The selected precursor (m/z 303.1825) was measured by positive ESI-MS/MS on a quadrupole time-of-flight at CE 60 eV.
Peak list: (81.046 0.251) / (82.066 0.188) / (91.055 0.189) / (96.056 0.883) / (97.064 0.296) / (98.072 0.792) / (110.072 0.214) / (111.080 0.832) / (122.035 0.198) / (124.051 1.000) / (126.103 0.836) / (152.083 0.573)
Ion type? [M+H]+. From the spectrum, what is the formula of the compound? C16H22N4O2. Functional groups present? alcohol, urea, benzene ring, pyrazole. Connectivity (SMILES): c1(CC)cc(NC(=O)NC(CO)Cc2ccccc2)n(C)n1.
